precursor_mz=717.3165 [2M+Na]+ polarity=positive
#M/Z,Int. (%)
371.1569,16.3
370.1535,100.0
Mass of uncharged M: 347.1634. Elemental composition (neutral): C21H21N3O2. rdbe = 13. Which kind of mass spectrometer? Bruker timsTOF Pro 2. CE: 40 eV. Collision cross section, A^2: 272.4.
